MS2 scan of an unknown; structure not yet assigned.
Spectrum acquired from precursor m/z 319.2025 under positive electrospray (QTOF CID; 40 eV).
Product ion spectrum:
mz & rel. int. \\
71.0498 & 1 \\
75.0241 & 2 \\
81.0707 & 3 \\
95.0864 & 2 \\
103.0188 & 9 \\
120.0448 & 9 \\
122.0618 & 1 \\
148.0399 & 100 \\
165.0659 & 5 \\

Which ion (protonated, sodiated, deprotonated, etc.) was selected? [M+H]+
What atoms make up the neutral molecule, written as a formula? C18H26N2O3
Contained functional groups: amide; benzene ring
In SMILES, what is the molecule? CC(C)(C)C1OCCCC1CNC(=O)c1ccc(C(N)=O)cc1
